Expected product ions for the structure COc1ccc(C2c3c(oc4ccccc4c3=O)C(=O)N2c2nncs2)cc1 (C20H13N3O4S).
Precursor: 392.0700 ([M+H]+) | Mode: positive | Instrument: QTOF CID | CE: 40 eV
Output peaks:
284.0130 [0.37][C13H6N3O3S+] 256.0180 [1.00][C12H6N3O2S+] 200.0347 [0.11][C11H6NO3+]
